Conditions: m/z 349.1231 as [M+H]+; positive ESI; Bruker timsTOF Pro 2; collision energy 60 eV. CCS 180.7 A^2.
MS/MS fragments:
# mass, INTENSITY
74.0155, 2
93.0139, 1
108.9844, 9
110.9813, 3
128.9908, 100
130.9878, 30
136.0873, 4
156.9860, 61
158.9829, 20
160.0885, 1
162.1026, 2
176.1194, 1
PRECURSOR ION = C17H19ClFN4O+
FORMULA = C17H18ClFN4O
RDBE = 10
SMILES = C1CC(c2n[nH]c(C3CC3)n2)CN(C(=O)c2cc(F)cc(Cl)c2)C1
